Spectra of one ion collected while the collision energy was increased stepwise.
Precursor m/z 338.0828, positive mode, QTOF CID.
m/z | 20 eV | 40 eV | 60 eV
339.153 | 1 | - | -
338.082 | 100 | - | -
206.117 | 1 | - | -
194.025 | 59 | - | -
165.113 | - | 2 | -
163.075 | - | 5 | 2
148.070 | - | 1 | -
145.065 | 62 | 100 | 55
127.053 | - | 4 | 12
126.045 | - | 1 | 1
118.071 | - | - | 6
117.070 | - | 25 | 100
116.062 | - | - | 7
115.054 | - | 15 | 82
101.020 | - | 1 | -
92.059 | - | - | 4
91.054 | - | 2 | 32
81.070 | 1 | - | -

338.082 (C17H17NNaO3S+) is most intense at low collision energy but is overtaken by 117.070 (C9H9+) at high collision energy.
1. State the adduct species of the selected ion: [M+Na]+
2. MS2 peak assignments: 194.025 C7H9NNaO2S+; 145.065 C10H9O+; 127.053 C10H7+; 117.070 C9H9+; 115.054 C9H7+; 91.054 C7H7+
3. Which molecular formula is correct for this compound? C17H17NO3S
4. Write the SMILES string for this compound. CC(NS(=O)(=O)Cc1ccccc1)c1cc2ccccc2o1
